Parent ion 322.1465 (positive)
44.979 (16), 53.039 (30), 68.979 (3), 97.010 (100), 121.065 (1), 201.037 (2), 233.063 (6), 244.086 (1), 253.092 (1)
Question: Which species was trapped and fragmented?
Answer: [M+H]+
Question: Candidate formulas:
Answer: C17H23NO3S (-2.0 ppm), C15H17F2N5O (-2.8 ppm), C10H23N7OS2 (-4.1 ppm); 17 CHNOPSFCl formulas within 5 ppm
Question: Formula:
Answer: C17H23NO3S
Question: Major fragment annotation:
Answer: 233.063 C13H13O2S+; 97.010 C5H5S+; 53.039 C4H5+
Question: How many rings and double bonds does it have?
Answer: 7
Question: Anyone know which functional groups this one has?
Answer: alcohol, methoxy, secondary amine, benzene ring, thiophene
Question: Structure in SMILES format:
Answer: C(C)(C)(CO)NCc1ccc(OCc2cccs2)c(OC)c1
Question: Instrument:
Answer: Orbitrap ID-X, MSn scans merged into one pseudo-MS2
Question: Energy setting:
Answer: stepped or merged NCE 15/20/40/60
